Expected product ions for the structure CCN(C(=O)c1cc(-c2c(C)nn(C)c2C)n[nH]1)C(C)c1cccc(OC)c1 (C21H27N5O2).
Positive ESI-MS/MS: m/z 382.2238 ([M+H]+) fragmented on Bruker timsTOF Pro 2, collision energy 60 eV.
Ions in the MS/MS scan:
# 5-30%
79.055 / 103.055 / 91.055 / 175.088
# >30%
147.093 / 132.069 / 203.094 / 131.062 / 148.089 / 146.085 / 106.066 / 77.039
